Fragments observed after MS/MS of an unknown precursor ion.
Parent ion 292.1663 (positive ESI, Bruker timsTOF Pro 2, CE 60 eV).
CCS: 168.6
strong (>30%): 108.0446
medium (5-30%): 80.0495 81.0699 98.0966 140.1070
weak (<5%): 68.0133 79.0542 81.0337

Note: [M+H]+ assumed; M = 292.1663 - 1.0073 = 291.1590 Da.
Of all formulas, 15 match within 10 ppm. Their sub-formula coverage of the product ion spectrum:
C8H21N9OS +0.2 ppm, 100%
C15H21N3O3 +2.5 ppm, 100%
C13H18FN7 -6.0 ppm, 100%
No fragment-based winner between C15H21N3O3 and C13H18FN7; C15H21N3O3 is assigned (+2.5 ppm, RDBE 7).
Top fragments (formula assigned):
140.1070 C8H14NO+, loss of C7H8N2O2
108.0446 C6H6NO+, loss of C9H16N2O2
98.0966 C6H12N+, loss of C9H10N2O3
81.0699 C6H9+, loss of C9H13N3O3
80.0495 C5H6N+, loss of C10H16N2O3
Candidate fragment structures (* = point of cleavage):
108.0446 *Cc1ccc(O)cn1
98.0966 *CC1CCCCN1*
Taken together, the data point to C1CCN(C(=O)Cc2ccc(O)cn2)C(CNC(C)=O)C1 (C15H21N3O3).
